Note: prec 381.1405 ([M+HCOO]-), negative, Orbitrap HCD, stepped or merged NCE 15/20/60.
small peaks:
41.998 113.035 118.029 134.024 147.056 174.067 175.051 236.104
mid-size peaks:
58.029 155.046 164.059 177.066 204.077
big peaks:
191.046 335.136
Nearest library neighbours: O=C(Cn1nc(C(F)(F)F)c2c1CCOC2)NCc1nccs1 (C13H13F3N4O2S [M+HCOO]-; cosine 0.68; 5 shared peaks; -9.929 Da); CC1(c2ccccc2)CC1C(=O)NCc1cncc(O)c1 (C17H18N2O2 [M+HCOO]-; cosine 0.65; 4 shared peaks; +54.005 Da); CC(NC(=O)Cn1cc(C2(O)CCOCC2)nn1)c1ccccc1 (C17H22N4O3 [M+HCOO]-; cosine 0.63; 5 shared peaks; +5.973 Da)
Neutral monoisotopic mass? 336.1434
Candidate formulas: C16H27ClFO2P (+0.5 ppm), C10H20F4N4O4 (+0.7 ppm), C15H20N4O5 (-3.2 ppm), C19H20N4S (+4.3 ppm), C10H24Cl2F2N6 (+4.6 ppm); 26 CHNOPSFCl formulas within 5 ppm
Suggest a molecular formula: C15H20N4O5
Candidate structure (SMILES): C(C)(=O)NCC(=O)NCC(=O)Nc1cc(C(=O)NC)ccc1OC
